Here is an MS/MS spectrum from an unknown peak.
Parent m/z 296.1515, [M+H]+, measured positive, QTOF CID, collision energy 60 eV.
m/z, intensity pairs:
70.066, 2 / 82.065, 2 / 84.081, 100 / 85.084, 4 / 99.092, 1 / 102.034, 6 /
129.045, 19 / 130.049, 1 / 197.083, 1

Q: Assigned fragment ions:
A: 102.034 C7H4N+, 84.081 C5H10N+
Q: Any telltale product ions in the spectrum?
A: 70.066 = pyrrolinium (proline/pyrrolidine immonium)
Q: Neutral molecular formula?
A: C16H17N5O
Q: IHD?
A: 11
Q: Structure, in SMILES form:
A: c1ccc(-c2nnc(C)n2CC(=O)N2CCCC2)cc1C#N
